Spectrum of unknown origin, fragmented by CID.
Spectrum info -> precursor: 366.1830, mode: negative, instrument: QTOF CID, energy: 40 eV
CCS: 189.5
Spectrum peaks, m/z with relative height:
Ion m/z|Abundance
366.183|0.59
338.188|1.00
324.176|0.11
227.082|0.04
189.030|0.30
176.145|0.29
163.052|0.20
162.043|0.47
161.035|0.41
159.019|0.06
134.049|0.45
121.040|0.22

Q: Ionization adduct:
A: [M-H]-
Q: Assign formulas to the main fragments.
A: 338.188 C20H24N3O2-, 189.030 C9H5N2O3-, 162.043 C8H6N2O2-, 161.035 C8H5N2O2-, 134.049 C7H6N2O-
Q: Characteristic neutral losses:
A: CO (carbon monoxide) to 338.188
Q: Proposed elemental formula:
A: C21H25N3O3
Q: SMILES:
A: Cc1c(C(=O)Nc2ccc3c(c2)NC(=O)CO3)cc(C)n1C1CCCCC1
